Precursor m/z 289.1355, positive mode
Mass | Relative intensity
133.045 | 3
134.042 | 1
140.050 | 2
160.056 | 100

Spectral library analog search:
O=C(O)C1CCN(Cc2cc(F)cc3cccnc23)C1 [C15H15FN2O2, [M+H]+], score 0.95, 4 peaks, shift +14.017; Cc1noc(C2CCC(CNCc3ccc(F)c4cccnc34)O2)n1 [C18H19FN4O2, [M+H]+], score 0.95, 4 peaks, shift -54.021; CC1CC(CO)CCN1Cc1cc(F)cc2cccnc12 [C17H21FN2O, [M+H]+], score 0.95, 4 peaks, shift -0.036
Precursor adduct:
[M+H]+
If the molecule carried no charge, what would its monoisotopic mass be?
288.1274
Formula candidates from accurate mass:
C18H21ClO (+0.5 ppm), C8H19ClF2N6O (+1.8 ppm), C16H17FN2O2 (+2.8 ppm), C8H21FN4O4S (+5.1 ppm), C11H17F5N2O (+7.4 ppm); 26 CHNOPSFCl formulas within 10 ppm
Neutral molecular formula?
C16H17FN2O2
Which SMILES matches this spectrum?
O=C(O)C1CCCN(Cc2cc(F)cc3cccnc23)C1
Instrument:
Bruker timsTOF Pro 2
Energy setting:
40 eV
Collision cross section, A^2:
160.8
